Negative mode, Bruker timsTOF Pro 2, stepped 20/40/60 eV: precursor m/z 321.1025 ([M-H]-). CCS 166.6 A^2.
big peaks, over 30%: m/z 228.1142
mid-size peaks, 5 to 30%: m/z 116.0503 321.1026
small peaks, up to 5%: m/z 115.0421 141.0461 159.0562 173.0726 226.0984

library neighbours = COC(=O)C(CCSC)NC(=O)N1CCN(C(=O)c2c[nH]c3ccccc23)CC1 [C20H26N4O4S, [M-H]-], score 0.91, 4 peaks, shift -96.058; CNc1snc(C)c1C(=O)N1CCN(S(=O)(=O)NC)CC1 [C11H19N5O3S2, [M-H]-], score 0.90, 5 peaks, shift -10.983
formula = C14H18N4O3S
fragments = 228.1142 C13H14N3O-; 173.0726 C10H9N2O-; 116.0503 C8H6N-
smiles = CNS(=O)(=O)N1CCN(C(=O)c2cccc3cc[nH]c23)CC1
